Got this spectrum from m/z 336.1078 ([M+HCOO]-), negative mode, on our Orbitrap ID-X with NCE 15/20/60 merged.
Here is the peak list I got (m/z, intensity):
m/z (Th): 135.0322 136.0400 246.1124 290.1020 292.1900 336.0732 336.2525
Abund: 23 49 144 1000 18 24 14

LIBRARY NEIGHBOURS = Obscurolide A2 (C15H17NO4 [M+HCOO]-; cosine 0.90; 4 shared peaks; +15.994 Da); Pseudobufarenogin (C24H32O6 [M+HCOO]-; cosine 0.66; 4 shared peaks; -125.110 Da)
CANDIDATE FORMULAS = C16H18FNOS (+1.0 ppm), C15H17NO5 (-3.7 ppm), C13H16F3NO3 (+4.7 ppm); 13 CHNOPSFCl formulas within 5 ppm
FORMULA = C15H17NO5
PRECURSOR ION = C16H18NO7-
FRAGMENTS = 290.1020 C15H16NO5-; 246.1124 C14H16NO3-; 136.0400 C7H6NO2-
CLASS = Benzene and substituted derivatives / Benzoic acids and derivatives
SMILES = CC(O)C=CC1OC(=O)CC1Nc1ccc(C(=O)O)cc1
NAME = Obscurolide A1
